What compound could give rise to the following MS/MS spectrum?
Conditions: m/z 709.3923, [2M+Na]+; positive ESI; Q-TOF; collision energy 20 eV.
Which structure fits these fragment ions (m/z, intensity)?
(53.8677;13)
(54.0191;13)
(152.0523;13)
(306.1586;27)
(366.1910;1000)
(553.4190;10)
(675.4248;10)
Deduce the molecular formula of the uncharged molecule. C18H25N5O2
Give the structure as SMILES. C(CN(C)C(=O)c1cn(C2CCNCC2)nn1)c1ccccc1OC
